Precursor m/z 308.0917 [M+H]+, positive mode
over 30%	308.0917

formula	C18H13NO4
precursor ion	C18H14NO4+
instrument	Orbitrap ID-X
collision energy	20% (normalized)
